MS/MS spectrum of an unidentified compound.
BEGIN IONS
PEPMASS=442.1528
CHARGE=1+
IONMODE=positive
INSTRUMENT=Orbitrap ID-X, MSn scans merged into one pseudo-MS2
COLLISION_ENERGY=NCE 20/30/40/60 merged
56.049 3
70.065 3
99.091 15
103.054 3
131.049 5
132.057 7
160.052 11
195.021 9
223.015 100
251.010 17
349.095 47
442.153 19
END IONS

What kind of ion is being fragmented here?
[M+H]+
Based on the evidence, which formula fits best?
C23H24ClN3O4
Which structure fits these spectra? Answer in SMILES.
Cc1c(CC(=O)N2CCN(CCc3ccccn3)CC2)c(=O)oc2cc(O)c(Cl)cc12
